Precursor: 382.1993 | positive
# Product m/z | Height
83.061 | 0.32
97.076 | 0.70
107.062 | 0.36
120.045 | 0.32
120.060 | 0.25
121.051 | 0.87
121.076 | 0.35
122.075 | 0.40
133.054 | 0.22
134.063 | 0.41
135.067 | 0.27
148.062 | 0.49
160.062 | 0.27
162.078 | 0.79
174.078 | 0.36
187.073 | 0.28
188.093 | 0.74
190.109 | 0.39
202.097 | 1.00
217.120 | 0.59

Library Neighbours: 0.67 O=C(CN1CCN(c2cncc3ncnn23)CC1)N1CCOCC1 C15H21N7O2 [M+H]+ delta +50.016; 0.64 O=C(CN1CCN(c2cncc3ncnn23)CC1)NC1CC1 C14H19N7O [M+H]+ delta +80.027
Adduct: [M+H]+
Formula: C19H23N7O2
Fragments: 202.097 C11H12N3O+; 162.078 C7H8N5+; 121.051 C5H5N4+
Groups: amide, tertiary amine, benzene ring, piperazine
Smiles: CCOc1ccccc1NC(=O)CN1CCN(c2ccc3nncn3n2)CC1
Instrument: Bruker timsTOF Pro 2
Collision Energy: 60 eV
Ccs: 190.2
